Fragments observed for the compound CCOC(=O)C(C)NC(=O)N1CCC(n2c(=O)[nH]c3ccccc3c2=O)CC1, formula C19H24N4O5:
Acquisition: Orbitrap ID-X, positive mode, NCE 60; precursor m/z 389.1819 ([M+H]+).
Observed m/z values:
(56.0494 m/z, 3);
(65.0385 m/z, 3);
(67.0541 m/z, 39);
(82.0651 m/z, 3);
(84.0807 m/z, 8);
(110.0600 m/z, 5);
(145.0397 m/z, 3);
(146.0237 m/z, 70);
(163.0502 m/z, 100);
(201.0659 m/z, 61);
(229.0973 m/z, 5);
(272.1030 m/z, 8)
